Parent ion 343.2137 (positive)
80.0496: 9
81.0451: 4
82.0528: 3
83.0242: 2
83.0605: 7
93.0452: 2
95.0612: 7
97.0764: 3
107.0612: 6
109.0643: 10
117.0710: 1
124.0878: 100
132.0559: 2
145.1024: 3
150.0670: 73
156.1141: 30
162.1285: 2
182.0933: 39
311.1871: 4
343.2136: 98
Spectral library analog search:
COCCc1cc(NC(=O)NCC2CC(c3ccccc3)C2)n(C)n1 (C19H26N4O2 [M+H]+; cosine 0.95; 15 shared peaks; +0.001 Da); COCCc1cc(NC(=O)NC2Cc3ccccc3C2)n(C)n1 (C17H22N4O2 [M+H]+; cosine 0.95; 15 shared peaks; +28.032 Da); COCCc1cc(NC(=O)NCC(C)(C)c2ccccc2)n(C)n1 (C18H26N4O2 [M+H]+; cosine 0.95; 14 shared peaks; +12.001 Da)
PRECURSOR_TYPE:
[M+H]+
Candidate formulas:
C19H26N4O2 (+2.5 ppm), C13H28F2N4O4 (-4.2 ppm), C14H27ClN8 (+5.0 ppm), C14H26F4N4O (+6.3 ppm), C24H26N2 (-9.3 ppm); 33 CHNOPSFCl formulas within 10 ppm
Molecular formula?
C19H26N4O2
Major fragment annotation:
182.0933 C8H12N3O2+; 156.1141 C7H14N3O+; 150.0670 C7H8N3O+; 124.0878 C6H10N3+; 107.0612 C6H7N2+; 95.0612 C5H7N2+; 83.0605 C4H7N2+; 80.0496 C5H6N+
Loss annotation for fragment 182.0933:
C11H15N
Annotation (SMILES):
C(NC(=O)Nc1cc(CCOC)nn1C)C1(C)Cc2ccccc2C1
Which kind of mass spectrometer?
Bruker timsTOF Pro 2
Collision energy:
stepped 20/40/60 eV
Collision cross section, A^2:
185.9
